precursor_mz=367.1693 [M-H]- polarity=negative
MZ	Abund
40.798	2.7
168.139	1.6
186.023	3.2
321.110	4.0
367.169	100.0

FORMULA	C18H28N2O4S
GROUPS	amide, methoxy, sulfonamide, benzene ring, long alkyl chain
SMILES	COc1ccc(S(=O)(=O)NCCC(=O)NC2CCCCCCC2)cc1
INSTRUMENT	Orbitrap ID-X
COLLISION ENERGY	NCE 20
